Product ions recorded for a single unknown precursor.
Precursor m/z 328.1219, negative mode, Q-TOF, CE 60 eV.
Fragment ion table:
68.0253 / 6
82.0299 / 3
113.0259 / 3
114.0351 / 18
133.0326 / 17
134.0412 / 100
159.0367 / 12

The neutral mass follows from [M-H]- as 328.1219 + 1.0073 = 329.1292 Da.
Elemental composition C16H16FN5O2 (+1.1 ppm, RDBE 11), picked from 44 formulas within 10 ppm.
Formulas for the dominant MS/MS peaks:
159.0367 C9H4FN2-, loss of C7H11N3O2
134.0412 C8H5FN-, loss of C8H10N4O2
133.0326 C8H4FN-, loss of C8H11N4O2
114.0351 C8H4N-, loss of C8H11FN4O2
68.0253 C2H2N3-, loss of C14H13FN2O2
Substructures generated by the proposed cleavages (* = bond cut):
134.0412 *c1cc2c(F)cccc2[nH]1
133.0326 *c1cc2c(F)cccc2[nH]1
114.0351 *c1cc2c(*)cccc2[nH]1
68.0253 *n1ccnn1
Solution: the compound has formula C16H16FN5O2 and SMILES O=C(c1cc2c(F)cccc2[nH]1)N1CCC(O)(Cn2ccnn2)C1.
